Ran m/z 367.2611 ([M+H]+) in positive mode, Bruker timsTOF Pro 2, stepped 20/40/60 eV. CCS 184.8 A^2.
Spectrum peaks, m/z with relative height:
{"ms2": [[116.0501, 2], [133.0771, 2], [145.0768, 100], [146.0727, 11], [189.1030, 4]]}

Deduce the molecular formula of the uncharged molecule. C21H30N6
Which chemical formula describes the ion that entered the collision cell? C21H31N6+
Peak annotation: 145.0768 C9H9N2+
Deduced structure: Cc1ccn2c(CN(C)CC3CCCN(C)C3c3cnn(C)c3)cnc2c1
